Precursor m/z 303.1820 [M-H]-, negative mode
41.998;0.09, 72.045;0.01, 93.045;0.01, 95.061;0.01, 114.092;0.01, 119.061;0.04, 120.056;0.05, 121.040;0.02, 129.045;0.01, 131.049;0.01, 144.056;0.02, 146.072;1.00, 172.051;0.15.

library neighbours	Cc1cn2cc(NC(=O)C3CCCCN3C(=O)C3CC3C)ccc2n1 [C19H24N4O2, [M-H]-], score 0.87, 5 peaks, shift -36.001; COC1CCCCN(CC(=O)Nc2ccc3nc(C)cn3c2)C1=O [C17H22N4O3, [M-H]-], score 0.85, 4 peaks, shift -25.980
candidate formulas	C16H32OS2 (-0.6 ppm), C16H24N4O2 (-2.1 ppm), C11H24F4N4O (+2.1 ppm), C9H21FN10O (+2.9 ppm), C9H24N10S (-4.4 ppm); 7 CHNOPSFCl formulas within 5 ppm
formula	C16H24N4O2
rdbe	7
smiles	CCCN(CC(C)(C)O)C(=O)Nc1ccn2cc(C)nc2c1
instrument	Orbitrap ID-X
collision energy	NCE 60
